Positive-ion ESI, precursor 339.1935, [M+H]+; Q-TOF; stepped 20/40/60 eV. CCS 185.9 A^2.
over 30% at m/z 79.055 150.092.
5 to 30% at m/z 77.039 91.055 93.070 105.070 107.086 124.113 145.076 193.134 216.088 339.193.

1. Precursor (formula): C18H23N6O+
2. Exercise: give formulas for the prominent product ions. 193.134 C11H17N2O+; 150.092 C9H12NO+; 124.113 C8H14N+; 107.086 C8H11+; 93.070 C7H9+; 91.055 C7H7+; 79.055 C6H7+; 77.039 C6H5+
3. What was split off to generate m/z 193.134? C7H6N4
4. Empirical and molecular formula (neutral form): C18H22N6O
5. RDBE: 11
6. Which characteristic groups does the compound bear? urea, benzene ring, pyrrolidine
7. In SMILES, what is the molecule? N1(C(=O)NC(C)c2nnnn2-c2ccccc2)CC2CC=CCC2C1
